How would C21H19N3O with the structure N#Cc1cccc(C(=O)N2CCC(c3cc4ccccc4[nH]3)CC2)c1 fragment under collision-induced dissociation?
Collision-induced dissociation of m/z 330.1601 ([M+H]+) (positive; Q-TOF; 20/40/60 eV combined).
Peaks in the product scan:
+++ (> 30 %): 102.0343	130.0299	330.1605
++ (5–30 %): 213.1028
+ (≤ 5 %): 75.0230	106.0658	118.0656	159.0556	170.0970
Ion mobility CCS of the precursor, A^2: 177.3
